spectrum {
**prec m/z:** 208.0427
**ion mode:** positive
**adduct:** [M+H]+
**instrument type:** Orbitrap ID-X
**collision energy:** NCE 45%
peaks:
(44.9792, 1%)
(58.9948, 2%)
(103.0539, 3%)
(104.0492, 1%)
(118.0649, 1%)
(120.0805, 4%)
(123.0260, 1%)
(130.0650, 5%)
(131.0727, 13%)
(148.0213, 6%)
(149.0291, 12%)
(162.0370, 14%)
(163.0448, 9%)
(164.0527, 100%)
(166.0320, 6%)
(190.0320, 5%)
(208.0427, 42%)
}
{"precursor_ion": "C10H10NO2S+", "formula": "C10H9NO2S", "groups": "carboxylic acid, pyridine, thiophene", "smiles": "Cc1ccnc2sc(C(=O)O)c(C)c12"}
